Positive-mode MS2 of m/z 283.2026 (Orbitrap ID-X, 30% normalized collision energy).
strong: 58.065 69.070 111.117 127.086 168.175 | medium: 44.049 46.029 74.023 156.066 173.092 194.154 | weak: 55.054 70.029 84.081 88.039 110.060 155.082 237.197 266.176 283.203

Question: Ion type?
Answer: [M+H]+
Question: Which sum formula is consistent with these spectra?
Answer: C15H26N2O3
Question: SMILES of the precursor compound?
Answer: CCC1CCC(N(C(=O)CC(N)C(=O)O)C2CC2)CC1
